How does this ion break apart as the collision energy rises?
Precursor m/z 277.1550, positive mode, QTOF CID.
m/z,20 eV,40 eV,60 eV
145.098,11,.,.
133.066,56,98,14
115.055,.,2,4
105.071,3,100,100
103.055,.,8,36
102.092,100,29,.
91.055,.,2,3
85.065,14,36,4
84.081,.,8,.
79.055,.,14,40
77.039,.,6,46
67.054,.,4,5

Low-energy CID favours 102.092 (C5H12NO+), whereas high-energy CID favours 105.071 (C8H9+).
Q: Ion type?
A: [M+H]+
Q: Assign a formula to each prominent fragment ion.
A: 145.098 C6H13N2O2+; 133.066 C9H9O+; 105.071 C8H9+; 103.055 C8H7+; 102.092 C5H12NO+; 85.065 C5H9O+; 79.055 C6H7+; 77.039 C6H5+
Q: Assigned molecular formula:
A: C15H20N2O3
Q: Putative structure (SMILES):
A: O=C(NCC1CCCO1)NC1CCOc2ccccc21
